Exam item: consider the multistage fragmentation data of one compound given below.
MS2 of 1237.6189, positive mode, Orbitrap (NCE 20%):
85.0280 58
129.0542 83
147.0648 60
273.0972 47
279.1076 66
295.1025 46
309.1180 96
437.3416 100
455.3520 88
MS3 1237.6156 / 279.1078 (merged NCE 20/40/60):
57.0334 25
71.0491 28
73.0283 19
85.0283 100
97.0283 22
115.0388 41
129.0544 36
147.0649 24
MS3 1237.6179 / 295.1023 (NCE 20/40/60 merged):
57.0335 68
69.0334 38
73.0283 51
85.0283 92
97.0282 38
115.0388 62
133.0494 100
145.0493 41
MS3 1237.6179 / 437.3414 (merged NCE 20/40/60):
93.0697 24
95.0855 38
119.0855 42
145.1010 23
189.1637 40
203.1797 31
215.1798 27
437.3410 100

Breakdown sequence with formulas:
C59H97O27+, minus C48H78O19 gives C11H19O8+
C59H97O27+, minus C48H78O18 gives C11H19O9+
Q: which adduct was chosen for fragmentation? [M+H]+
Which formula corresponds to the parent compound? C59H96O27
State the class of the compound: Prenol lipids
Candidate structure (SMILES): C1(OC(=O)C23CCC(C)(C)CC2C2=CCC4C5(C)CCC(OC6OCC(O)C(O)C6OC6OC(CO)C(O)C(O)C6O)C(C)(CO)C5CCC4(C)C2(C)CC3)OC(COC2OC(COC3OC(C)C(O)C(O)C3O)C(O)C(O)C2O)C(O)C(O)C1O
Compound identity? Cauloside F
